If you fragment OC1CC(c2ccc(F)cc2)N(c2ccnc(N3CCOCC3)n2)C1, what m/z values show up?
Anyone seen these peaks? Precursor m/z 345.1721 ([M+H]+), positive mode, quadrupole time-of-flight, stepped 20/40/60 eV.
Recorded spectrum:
107.0481; 5
121.0638; 4
127.0547; 4 <C10H7+>
135.0679; 6
136.0510; 4 <C6H6N3O+>
137.0819; 7 <C6H9N4+>
146.0559; 5
147.0631; 5
149.0826; 6 <C7H9N4+>
150.0899; 6
179.0935; 12
194.1165; 3
223.1198; 29 <C10H15N4O2+>
283.1355; 4 <C16H16FN4+>
327.1615; 12 <C18H20FN4O+>
345.1728; 100 <C18H22FN4O2+>
Ion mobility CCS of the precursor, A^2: 184.6
